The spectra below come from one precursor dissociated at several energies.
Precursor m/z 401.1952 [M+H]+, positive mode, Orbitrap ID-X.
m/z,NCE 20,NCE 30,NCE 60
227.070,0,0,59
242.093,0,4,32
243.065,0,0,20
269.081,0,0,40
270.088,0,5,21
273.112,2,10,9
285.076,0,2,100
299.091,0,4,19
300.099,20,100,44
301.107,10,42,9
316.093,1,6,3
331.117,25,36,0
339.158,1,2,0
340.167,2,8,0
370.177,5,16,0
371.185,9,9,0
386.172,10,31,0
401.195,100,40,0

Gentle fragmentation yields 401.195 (C23H29O6+) as the main ion, while stronger fragmentation makes 285.076 (C16H13O5+) the main ion.
Q: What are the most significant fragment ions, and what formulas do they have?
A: 386.172 C22H26O6+; 370.177 C22H26O5+; 331.117 C18H19O6+; 301.107 C17H17O5+; 300.099 C17H16O5+; 299.091 C17H15O5+; 285.076 C16H13O5+; 270.088 C16H14O4+
Q: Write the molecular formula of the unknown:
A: C23H28O6
Q: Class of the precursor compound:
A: Phenylpropanoids and polyketides > Tannins > Hydrolyzable tannins
Q: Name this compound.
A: Schisandrin B
Q: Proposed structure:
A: COc1cc2c(c(OC)c1OC)-c1c(cc3c(c1OC)OCO3)CC(C)C(C)C2
